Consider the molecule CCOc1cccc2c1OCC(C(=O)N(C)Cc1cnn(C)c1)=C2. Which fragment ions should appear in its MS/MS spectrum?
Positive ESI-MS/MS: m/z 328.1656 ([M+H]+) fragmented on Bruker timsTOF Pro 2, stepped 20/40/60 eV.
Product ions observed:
328.166; 10 / 285.124; 13 / 257.092; 12 / 231.113; 4 / 203.071; 42 / 177.056; 8 / 175.040; 25 / 147.045; 18 / 131.049; 5 / 124.087; 7 / 119.050; 3 / 109.040; 5 / 103.055; 9 / 95.061; 100 / 91.054; 7
